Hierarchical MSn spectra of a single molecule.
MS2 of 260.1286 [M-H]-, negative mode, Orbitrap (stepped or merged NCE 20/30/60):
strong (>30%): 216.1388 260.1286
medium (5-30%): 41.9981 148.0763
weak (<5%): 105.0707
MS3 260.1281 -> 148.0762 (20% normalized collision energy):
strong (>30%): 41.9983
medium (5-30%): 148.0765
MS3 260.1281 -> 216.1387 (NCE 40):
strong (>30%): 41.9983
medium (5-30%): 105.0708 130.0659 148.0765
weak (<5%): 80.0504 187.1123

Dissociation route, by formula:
C15H18NO3- -(C6H8O2)-> C9H10NO-
C15H18NO3- -(CO2)-> C14H18NO-
Formula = C15H19NO3
Smiles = Cc1cc(C)cc(C(=O)N2CCCC(C(=O)O)C2)c1
